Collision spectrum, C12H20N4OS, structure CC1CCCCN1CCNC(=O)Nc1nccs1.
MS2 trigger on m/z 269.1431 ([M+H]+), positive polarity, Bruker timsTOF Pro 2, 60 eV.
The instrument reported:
mz: 70.0289, 71.0606, 83.0857, 87.0553, 99.0556, 99.9855, 101.0170, 126.1289, 126.9964, 169.1321
Height: 209, 38, 37, 189, 999, 33, 132, 80, 373, 64
ion: C3H4NO+, C3H7N2+, C6H11+, C3H7N2O+, C4H7N2O+, -, C3H5N2S+, C8H16N+, C4H3N2OS+, C9H17N2O+
CCS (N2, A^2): 159.9
